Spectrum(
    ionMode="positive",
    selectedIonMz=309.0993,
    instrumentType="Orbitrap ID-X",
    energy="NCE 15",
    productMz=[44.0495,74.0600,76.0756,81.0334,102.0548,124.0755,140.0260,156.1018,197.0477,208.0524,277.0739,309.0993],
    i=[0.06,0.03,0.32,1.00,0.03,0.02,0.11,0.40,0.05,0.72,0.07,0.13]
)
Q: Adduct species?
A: [M+H]+
Q: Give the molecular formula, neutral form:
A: C15H17ClN2O3
Q: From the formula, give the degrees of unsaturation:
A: 8
Q: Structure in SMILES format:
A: COCCN(Cc1ccoc1)C(=O)Nc1ccccc1Cl
